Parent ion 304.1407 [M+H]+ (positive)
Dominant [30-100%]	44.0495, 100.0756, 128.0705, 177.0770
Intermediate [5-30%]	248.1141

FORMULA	C14H17N5O3
PRECURSOR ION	C14H18N5O3+
SMILES	CCC(=O)NC(C)C(=O)Nc1cccc(-c2n[nH]c(=O)[nH]2)c1
INSTRUMENT	Orbitrap ID-X
COLLISION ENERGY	NCE 20%
